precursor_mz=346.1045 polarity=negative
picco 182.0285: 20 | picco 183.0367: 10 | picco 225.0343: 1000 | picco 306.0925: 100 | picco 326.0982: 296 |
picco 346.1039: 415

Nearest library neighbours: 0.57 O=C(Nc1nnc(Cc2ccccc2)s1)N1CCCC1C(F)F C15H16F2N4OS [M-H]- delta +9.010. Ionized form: [M-H]-. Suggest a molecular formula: C14H19F2N3O3S. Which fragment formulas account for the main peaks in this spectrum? 326.0982 C14H17FN3O3S-, 306.0925 C14H16N3O3S-, 225.0343 C9H9N2O3S-. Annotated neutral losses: FH (hydrogen fluoride) to 326.0982. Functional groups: sulfonamide, urea, benzene ring, pyrrolidine. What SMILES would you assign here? O=S(N)(=O)c1cccc(C(C)NC(=O)N2CCCC2C(F)F)c1. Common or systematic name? (2S)-2-(difluoromethyl)-N-[1-(3-sulfamoylphenyl)ethyl]pyrrolidine-1-carboxamide. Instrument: Bruker timsTOF Pro 2. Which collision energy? 20 eV. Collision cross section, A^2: 185.5.
